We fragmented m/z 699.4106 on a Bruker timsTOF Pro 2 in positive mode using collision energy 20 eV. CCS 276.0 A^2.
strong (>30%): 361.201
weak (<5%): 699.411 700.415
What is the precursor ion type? [2M+Na]+. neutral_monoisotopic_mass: 338.2107. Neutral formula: C20H26N4O. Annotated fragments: 361.201 C20H26N4NaO+. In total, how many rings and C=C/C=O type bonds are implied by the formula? 10.
